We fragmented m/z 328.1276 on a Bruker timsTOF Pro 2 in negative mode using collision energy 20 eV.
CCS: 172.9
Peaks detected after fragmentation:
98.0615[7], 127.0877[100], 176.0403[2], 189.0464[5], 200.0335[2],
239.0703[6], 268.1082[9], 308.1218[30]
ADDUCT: [M-H]-
FORMULA: C15H18F3N3O2
GROUPS: amide; urea; benzene ring; trifluoromethyl
SMILES: CCNC(=O)C1CN(C(=O)NC(c2ccccc2)C(F)(F)F)C1
